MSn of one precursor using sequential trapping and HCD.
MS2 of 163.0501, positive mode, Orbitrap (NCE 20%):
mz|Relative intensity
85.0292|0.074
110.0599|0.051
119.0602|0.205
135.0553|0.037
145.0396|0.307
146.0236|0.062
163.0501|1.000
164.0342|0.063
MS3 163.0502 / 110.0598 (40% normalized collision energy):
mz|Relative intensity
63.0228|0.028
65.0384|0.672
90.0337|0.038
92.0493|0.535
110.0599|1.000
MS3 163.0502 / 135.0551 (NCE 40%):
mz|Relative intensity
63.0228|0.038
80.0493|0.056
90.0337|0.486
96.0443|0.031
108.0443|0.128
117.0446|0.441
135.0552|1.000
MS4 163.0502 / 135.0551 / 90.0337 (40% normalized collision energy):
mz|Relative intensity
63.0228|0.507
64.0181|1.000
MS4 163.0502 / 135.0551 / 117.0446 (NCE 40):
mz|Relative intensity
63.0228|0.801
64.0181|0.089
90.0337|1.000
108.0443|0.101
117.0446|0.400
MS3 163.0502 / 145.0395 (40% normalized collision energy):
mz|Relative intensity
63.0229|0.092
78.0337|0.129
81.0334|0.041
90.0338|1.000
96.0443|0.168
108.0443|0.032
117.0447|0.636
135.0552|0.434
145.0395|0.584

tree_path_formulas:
C8H7N2O2+, minus CO gives C7H7N2O+, minus CH3NO gives C6H4N+
C8H7N2O2+, minus CO gives C7H7N2O+, minus H2O gives C7H5N2+
C8H7N2O2+, minus H2O gives C8H5N2O+
1. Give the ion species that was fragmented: [M+H]+
2. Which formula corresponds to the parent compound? C8H6N2O2
3. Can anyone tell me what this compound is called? Pyrazolo[1,5-a]pyridine-3-carboxylic acid
4. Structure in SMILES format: O=C(O)c1cnn2ccccc12
